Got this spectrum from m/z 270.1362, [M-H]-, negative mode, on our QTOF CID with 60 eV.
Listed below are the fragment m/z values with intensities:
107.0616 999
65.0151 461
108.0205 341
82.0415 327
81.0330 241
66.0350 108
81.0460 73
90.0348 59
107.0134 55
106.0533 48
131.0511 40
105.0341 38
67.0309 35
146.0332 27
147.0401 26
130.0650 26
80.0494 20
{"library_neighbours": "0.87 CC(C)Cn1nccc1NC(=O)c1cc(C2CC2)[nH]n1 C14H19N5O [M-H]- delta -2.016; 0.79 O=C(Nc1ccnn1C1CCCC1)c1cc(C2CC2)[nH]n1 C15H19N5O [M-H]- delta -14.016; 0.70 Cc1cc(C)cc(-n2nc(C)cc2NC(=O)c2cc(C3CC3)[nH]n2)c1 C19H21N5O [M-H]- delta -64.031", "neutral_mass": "271.1433", "candidate_formulas": "C14H17N5O (+0.6 ppm), C10H22FNO6 (+1.3 ppm), C14H25NS2 (+2.3 ppm), C11H18FN5O2 (-3.6 ppm), C8H22ClN5O3 (+8.7 ppm); 14 CHNOPSFCl formulas within 10 ppm", "formula": "C14H17N5O", "fragments": "108.0205 C4H2N3O-, 107.0616 C6H7N2-, 107.0134 C4HN3O-, 90.0348 C6H4N-, 82.0415 C3H4N3-, 81.0460 C4H5N2-, 66.0350 C4H4N-, 65.0151 C3HN2-", "smiles": "O=C(Nc1ccnn1CC1CC1)c1cc(C2CC2)[nH]n1"}
